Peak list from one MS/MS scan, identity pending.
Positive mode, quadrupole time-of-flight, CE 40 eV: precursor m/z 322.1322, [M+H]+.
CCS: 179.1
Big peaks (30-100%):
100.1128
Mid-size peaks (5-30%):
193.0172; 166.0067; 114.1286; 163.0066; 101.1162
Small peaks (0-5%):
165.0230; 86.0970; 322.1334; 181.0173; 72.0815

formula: C16H20ClN3O2
groups: amide, benzene ring, pyrimidine, aryl chloride
smiles: C(CC)N(CCC)C(=O)Cn1cnc2ccc(Cl)cc2c1=O
